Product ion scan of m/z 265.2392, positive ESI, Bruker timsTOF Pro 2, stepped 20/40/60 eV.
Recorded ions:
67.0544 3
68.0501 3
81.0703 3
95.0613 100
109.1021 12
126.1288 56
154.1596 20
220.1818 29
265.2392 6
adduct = [M+H]+
neutral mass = 264.2314
formula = C15H28N4
precursor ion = C15H29N4+
fragments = 220.1818 C13H22N3+, 154.1596 C10H20N+, 126.1288 C8H16N+, 109.1021 C8H13+, 95.0613 C5H7N2+, 68.0501 C4H6N+, 67.0544 C5H7+
smiles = Cc1n[nH]cc1CNCC1(N(C)C)CCCCCC1
